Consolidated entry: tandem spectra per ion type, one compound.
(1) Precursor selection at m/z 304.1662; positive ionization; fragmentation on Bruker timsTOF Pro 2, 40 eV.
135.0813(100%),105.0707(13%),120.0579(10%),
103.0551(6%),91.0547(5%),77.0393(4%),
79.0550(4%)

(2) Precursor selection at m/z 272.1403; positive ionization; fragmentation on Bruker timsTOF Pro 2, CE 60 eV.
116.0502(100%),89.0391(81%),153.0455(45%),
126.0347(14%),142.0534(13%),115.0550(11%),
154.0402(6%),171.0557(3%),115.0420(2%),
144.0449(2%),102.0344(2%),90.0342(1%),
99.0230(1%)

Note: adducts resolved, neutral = 303.1589 from 304.1662 as [M+H]+, 303.1592 from 272.1403 as [M+H-CH3OH]+.
MolecularFormula: C16H21N3O3
Can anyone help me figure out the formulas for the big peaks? from the [M+H]+ precursor, 135.0813 C9H11O+, 105.0707 C8H9+, 103.0551 C8H7+, 91.0547 C7H7+, 77.0393 C6H5+
Structure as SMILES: COc1cc(CN2CCOC(c3nnc(C)o3)C2)ccc1C
What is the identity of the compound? 4-[(3-methoxy-4-methylphenyl)methyl]-2-(5-methyl-1,3,4-oxadiazol-2-yl)morpholine
